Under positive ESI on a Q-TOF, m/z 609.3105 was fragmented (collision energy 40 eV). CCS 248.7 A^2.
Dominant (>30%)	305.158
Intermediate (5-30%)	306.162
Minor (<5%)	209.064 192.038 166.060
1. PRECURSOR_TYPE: [2M+H]+
2. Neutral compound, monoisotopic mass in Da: 304.1511
3. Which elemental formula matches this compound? C13H19F3N4O
4. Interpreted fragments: 305.158 C13H20F3N4O+, 209.064 C6H8F3N4O+
5. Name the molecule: 3-[(1-methylcyclopentyl)methyl]-1-[1-(2,2,2-trifluoroethyl)-1H-pyrazol-4-yl]urea
6. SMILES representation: CC1(CNC(=O)Nc2cnn(CC(F)(F)F)c2)CCCC1
